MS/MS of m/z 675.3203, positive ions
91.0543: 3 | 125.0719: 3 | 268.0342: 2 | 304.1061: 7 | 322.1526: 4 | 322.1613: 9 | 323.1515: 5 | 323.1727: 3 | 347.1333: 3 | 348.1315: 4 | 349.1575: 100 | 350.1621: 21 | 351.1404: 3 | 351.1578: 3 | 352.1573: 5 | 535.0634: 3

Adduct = [2M+Na]+
Formula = C16H26N2O3S
Fragments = 91.0543 C7H7+
Smiles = Cc1ccccc1C(CC(C)C)NC(=O)C(C)NS(C)(=O)=O
Name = 2-methanesulfonamido-N-[3-methyl-1-(2-methylphenyl)butyl]propanamide
Instrument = Bruker timsTOF Pro 2
Collision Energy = stepped 20/40/60 eV
Ccs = 253.4
